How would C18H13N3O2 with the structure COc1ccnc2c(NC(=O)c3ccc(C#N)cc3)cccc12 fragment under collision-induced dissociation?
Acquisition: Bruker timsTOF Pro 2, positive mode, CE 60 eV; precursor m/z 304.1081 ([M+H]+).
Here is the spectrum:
add_peak(101.040, 30)
add_peak(102.035, 100)
add_peak(115.043, 16)
add_peak(128.050, 24)
add_peak(242.072, 22)
add_peak(243.080, 56)
add_peak(270.068, 27)
